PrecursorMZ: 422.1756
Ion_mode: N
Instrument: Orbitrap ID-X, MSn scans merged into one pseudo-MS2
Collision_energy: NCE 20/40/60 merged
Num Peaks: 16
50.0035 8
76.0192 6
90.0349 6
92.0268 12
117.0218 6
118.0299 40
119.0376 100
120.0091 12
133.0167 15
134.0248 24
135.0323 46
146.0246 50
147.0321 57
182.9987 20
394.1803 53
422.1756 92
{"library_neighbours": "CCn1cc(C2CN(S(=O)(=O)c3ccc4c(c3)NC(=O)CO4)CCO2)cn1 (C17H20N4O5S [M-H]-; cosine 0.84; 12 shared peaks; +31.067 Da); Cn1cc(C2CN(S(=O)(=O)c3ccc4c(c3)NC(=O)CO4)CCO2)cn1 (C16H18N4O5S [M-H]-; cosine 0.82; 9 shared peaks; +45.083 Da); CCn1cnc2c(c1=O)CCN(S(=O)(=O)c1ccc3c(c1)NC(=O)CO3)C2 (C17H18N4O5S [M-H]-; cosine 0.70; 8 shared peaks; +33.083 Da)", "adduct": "[M-H]-", "neutral_mass": "423.1828", "candidate_formulas": "C20H29N3O5S (+0.2 ppm), C15H32F2NO8P (-1.1 ppm), C15H32F3N3O3S2 (-2.0 ppm), C16H33F3NO4PS (+2.1 ppm), C22H30ClNO5 (+3.8 ppm); 66 CHNOPSFCl formulas within 5 ppm", "formula": "C20H29N3O5S", "smiles": "CCCN(CCC)C(=O)C1CCN(S(=O)(=O)c2ccc3c(c2)NC(=O)CO3)CC1"}
